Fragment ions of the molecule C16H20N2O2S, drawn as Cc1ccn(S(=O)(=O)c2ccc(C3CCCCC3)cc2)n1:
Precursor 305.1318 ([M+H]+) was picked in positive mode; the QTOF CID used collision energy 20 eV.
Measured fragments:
* peak_mz = 91.0545 | intensity = 41 | id = C7H7+
* peak_mz = 159.1175 | intensity = 552 | id = C12H15+
* peak_mz = 177.1275 | intensity = 24
* peak_mz = 187.1234 | intensity = 481
* peak_mz = 223.0792 | intensity = 1000 | id = C12H15O2S+
* peak_mz = 225.0772 | intensity = 71
* peak_mz = 305.1323 | intensity = 233 | id = C16H21N2O2S+
CCS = 175.8
